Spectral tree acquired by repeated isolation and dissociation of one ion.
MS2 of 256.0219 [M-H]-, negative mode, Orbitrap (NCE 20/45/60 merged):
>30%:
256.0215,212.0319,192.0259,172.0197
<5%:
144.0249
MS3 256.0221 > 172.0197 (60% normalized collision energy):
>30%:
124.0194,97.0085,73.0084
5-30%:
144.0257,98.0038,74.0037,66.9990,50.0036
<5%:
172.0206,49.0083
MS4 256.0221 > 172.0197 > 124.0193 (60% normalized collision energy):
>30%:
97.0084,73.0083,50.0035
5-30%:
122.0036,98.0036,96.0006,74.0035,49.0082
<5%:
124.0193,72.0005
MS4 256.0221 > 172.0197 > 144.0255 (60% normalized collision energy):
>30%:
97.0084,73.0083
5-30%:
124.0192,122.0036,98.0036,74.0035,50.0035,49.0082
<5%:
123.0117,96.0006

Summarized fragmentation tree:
C11H5F3NO3- -(CH2F2O2)-> C10H3FNO- -(CHFO)-> C9H2N-
C11H5F3NO3- -(CH2F2O2)-> C10H3FNO- -(CO)-> C9H3FN-
formula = C11H6F3NO3
smiles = c1cc(C(F)(F)F)c2[nH]cc(C(=O)O)c(=O)c2c1
